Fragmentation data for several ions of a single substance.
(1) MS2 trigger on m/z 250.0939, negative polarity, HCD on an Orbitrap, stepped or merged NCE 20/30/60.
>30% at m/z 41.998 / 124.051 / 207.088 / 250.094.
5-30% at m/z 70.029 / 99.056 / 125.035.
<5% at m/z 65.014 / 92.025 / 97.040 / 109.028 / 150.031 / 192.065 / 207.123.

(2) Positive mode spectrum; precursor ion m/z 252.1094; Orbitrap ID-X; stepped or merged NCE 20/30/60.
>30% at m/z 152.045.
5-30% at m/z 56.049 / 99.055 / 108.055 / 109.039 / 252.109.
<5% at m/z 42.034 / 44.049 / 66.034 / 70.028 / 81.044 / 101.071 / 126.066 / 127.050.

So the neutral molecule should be 251.1012 from 250.0939 as [M-H]-; 251.1021 from 252.1094 as [M+H]+.
Q: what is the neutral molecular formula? C10H13N5O3. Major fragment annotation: from the [M-H]- precursor, 207.088 C9H11N4O2-; 124.051 C5H6N3O-; 99.056 C4H7N2O-; 70.029 C3H4NO-; 41.998 CNO-. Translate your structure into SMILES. c1(NC(=O)N2CCNC(=O)C2)ccnc(OC)n1.
